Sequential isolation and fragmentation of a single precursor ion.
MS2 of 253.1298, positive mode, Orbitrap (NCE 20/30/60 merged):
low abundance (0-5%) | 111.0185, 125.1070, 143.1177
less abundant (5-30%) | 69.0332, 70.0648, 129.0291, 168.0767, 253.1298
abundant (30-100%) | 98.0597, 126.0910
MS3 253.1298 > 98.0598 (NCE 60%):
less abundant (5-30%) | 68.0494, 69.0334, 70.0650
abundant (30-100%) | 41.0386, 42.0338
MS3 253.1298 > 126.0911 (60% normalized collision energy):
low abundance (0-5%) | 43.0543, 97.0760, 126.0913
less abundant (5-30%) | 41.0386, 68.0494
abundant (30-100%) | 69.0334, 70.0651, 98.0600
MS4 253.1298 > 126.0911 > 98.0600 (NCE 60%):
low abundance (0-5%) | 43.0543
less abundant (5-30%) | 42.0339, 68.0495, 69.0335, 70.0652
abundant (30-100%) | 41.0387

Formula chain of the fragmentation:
C11H17N4O3+ -(C6H9N3O2)-> C5H8NO+
C11H17N4O3+ -(C4H5N3O2)-> C7H12NO+ -(C2H4)-> C5H8NO+
Selected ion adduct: [M+H]+
Formula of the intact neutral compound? C11H16N4O3
Assigned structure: O=C1CC(C(=O)NCCCN2CCCC2=O)=NN1
